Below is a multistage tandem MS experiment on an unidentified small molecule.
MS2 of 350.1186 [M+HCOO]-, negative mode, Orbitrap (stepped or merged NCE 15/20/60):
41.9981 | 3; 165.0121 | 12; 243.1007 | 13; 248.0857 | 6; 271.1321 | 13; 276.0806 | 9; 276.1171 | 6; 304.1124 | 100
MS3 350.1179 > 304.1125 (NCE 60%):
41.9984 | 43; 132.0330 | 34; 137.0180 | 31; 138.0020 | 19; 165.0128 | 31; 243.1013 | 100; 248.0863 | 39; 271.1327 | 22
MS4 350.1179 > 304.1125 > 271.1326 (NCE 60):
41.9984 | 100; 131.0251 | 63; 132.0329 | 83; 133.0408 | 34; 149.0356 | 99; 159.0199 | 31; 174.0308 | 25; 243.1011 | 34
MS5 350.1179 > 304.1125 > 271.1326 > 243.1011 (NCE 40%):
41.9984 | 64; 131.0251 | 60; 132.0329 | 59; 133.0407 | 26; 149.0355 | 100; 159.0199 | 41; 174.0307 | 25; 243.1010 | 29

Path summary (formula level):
C16H20N3O4S- -(CH2O2)-> C15H18N3O2S- -(HS)-> C15H17N3O2- -(C2H4)-> C13H13N3O2-
Question: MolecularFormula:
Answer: C15H19N3O2S
Question: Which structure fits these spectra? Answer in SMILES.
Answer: C1Sc2ncc(C(=O)NCC3(CC)CCC3)cc2NC1=O
